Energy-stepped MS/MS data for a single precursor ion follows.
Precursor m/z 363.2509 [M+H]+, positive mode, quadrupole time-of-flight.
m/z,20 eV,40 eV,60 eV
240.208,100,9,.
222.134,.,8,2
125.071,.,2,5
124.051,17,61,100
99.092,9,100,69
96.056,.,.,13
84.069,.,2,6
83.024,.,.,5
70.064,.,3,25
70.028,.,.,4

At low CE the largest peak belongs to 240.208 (C13H26N3O+); by high CE, 124.051 (C5H6N3O+) is largest.
Q: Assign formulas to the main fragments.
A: 240.208 C13H26N3O+, 124.051 C5H6N3O+, 99.092 C5H11N2+, 96.056 C4H6N3+, 70.064 C4H8N+
Q: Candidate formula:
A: C18H30N6O2
Q: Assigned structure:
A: CC1CC(C)CN(C(=O)CN2CCN(C(=O)Nc3ccnn3C)CC2)C1
